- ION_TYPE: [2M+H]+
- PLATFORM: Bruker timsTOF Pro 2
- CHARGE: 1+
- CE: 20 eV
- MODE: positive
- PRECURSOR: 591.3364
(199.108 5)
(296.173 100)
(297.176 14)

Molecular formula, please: C13H21N5O3. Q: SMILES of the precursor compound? CCc1nncn1CCNC(=O)NC1CCC(C(=O)O)C1.
